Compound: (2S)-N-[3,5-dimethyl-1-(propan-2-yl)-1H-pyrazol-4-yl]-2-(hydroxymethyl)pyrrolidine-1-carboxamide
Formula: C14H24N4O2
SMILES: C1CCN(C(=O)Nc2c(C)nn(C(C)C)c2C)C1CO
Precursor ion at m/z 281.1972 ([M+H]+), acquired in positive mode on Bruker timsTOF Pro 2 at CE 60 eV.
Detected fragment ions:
m/z:
69.046 78.035 84.082 95.049 95.061 96.069 97.041 110.072 111.056 121.040 123.044 138.067
height:
67 49 57 54 260 158 44 93 45 166 153 999
